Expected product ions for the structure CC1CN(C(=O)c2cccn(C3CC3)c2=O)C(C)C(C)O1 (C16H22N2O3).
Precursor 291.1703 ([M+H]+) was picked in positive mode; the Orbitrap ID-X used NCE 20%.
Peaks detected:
112.1121	46	C7H14N+
144.0449	28	C9H6NO+
162.0553	126	C9H8NO2+
180.0659	999
207.1251	194
219.1136	36	C12H15N2O2+
291.1714	495	C16H23N2O3+
